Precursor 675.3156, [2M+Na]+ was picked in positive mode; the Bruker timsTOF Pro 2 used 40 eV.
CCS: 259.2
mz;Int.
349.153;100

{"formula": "C19H22N2O3", "fragments": "349.153 C19H22N2NaO3+", "smiles": "COc1ccc(C(C)NC(=O)N2Cc3ccccc3C2)c(OC)c1"}
